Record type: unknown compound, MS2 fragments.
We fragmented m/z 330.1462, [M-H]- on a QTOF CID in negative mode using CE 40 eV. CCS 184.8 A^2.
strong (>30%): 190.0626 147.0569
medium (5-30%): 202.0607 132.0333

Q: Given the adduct [M-H]-, what is the neutral mass? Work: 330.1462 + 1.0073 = 331.1535 Da.
The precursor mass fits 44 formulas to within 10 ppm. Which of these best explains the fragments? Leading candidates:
C17H21N3O4 +0.8 ppm, 100%
C11H22N7O3P +3.9 ppm, 100%
C10H18FN9O3 +5.5 ppm, 100%
C15H18FN7O -6.7 ppm, 100%
C15H20F3N3O2 +8.2 ppm, 100%
Tied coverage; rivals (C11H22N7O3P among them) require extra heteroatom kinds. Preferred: C17H21N3O4, +0.8 ppm, RDBE 9.
Consistent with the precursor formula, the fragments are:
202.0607 C10H8N3O2-, loss of C7H12O2
190.0626 C9H8N3O2-, loss of C8H12O2
147.0569 C8H7N2O-, loss of C9H13NO3
132.0333 C7H4N2O-, loss of C10H16NO3
Matched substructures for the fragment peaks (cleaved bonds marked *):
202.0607 *CNC(=O)c1ccc2[nH]c(=O)n(C)c2c1
190.0626 *NC(=O)c1ccc2[nH]c(=O)n(C)c2c1
147.0569 *c1ccc2[nH]c(=O)n(C)c2c1
132.0333 *c1ccc2[nH]c(=O)n(*)c2c1
Correct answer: Cn1c(=O)[nH]c2ccc(C(=O)NCC3(C(=O)O)CCCCC3)cc21 with formula C17H21N3O4
